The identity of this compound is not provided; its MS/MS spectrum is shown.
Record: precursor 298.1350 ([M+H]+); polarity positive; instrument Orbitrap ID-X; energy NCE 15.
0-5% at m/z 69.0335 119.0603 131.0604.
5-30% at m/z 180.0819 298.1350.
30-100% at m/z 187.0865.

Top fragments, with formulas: 187.0865 C11H11N2O+; 180.0819 C10H11FNO+. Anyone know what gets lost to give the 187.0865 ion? C6H6FN. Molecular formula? C17H16FN3O. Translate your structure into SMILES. CC(Cn1ncc2ccccc21)C(=O)Nc1ccc(F)cc1.
